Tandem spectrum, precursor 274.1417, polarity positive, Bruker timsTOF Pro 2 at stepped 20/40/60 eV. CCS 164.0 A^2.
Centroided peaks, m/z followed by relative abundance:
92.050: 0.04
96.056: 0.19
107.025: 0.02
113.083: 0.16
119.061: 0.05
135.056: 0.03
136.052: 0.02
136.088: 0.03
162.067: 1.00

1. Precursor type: [M+H]+
2. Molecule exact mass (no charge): 273.1338
3. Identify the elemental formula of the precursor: C12H16N7O+
4. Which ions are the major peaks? 162.067 C8H8N3O+; 113.083 C4H9N4+; 96.056 C4H6N3+
5. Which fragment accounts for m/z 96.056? C4H6N3+
6. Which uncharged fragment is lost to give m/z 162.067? C4H8N4
7. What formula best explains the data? C12H15N7O
8. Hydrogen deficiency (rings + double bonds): 9
9. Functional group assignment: urea
10. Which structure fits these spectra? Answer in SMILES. CC(NC(=O)Nc1ccc(C2CC2)nn1)c1nc[nH]n1
